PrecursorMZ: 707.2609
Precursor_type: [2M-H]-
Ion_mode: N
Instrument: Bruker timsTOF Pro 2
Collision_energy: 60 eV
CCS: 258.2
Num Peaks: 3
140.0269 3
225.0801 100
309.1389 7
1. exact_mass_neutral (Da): 354.1346
2. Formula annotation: C17H23ClN2O4
3. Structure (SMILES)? CCN(CC(=O)NCc1ccc(Cl)cc1)C(=O)C(C(=O)O)C(C)C
